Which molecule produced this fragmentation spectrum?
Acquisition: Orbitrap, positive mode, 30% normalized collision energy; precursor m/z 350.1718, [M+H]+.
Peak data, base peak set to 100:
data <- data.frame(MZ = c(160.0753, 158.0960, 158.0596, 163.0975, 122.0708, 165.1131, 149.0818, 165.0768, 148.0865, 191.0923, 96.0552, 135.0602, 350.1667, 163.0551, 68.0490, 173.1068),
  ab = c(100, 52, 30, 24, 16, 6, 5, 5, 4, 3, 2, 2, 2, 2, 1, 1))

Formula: C18H19N7O
Smiles: c1cc(-n2cc(C(=O)N3CCN(c4ncccn4)CC3)nn2)ccc1C
